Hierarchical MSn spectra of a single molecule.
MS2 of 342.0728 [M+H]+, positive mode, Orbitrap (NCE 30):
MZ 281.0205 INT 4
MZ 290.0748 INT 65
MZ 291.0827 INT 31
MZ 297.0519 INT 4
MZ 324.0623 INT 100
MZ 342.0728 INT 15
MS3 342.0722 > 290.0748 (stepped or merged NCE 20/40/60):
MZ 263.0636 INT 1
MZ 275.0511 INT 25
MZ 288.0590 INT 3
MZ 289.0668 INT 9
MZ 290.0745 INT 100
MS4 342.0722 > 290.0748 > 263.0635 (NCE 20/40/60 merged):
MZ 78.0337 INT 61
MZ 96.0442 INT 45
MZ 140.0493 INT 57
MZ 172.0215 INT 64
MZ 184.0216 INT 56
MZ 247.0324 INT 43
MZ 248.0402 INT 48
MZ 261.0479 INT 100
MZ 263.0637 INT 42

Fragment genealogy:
C17H16N3OS2+ -(H4OS)-> C17H12N3S+ -(CHN)-> C16H11N2S+
Q: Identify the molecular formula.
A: C17H15N3OS2
Q: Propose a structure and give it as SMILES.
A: c1cccc2sc(C(C)(O)CNc3nc4cnccc4s3)cc12
